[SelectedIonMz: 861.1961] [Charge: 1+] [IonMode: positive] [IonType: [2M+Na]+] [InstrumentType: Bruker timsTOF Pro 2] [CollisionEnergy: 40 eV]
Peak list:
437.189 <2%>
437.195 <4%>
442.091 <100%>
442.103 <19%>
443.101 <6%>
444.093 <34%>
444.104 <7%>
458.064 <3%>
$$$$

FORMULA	C23H18ClN3O3
